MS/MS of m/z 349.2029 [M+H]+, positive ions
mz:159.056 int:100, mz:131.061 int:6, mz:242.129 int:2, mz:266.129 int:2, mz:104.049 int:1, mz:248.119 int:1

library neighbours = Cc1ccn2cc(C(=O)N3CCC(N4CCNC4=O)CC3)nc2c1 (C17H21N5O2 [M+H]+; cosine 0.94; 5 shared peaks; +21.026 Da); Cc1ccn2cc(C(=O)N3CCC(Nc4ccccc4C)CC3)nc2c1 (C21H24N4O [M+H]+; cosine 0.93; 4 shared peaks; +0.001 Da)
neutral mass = 348.1950
candidate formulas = C21H24N4O (+1.8 ppm), C16H24F4N4 (+5.5 ppm), C16H30FN2O3P (-6.3 ppm); 34 CHNOPSFCl formulas within 10 ppm
formula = C21H24N4O
fragments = 159.056 C9H7N2O+; 131.061 C8H7N2+
groups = amide, aniline nitrogen, benzene ring, pyridine, piperidine, imidazole
smiles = Cc1ccc(NC2CCN(C(=O)c3cn4ccc(C)cc4n3)CC2)cc1
instrument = Bruker timsTOF Pro 2
collision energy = 40 eV
ccs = 191.1
